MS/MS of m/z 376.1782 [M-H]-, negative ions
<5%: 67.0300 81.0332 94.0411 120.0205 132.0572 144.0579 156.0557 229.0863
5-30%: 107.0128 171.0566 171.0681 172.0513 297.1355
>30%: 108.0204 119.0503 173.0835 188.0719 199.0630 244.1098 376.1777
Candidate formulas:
C12H25FN9O2P (+0.5 ppm), C21H23N5O2 (+0.8 ppm), C15H28ClN5O4 (+6.6 ppm); 59 CHNOPSFCl formulas within 10 ppm
Provide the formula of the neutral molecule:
C21H23N5O2
Formula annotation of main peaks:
199.0630 C10H7N4O-; 188.0719 C11H10NO2-; 173.0835 C9H9N4-; 119.0503 C8H7O-; 108.0204 C4H2N3O-
Predicted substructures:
methoxy, urea, benzene ring, pyridine, pyrrolidine, pyrazole
What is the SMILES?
COc1ccc(C2CCN(C(=O)Nc3ccnn3Cc3ccccn3)C2)cc1
Annotated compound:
3-(4-methoxyphenyl)-N-{1-[(pyridin-2-yl)methyl]-1H-pyrazol-5-yl}pyrrolidine-1-carboxamide
Instrument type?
Bruker timsTOF Pro 2
Which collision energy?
40 eV
CCS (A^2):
196.5
